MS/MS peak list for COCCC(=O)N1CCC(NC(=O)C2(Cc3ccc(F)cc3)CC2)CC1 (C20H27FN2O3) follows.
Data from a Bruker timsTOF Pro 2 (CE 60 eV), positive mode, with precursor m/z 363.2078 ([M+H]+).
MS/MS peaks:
HIGH [> 30 %]: 109.0452 | MID [5–30 %]: 149.0770,134.0530,121.0450,147.0609,129.0702 | LOW [≤ 5 %]: 128.0622,133.0454,83.0293,115.0549,127.0546
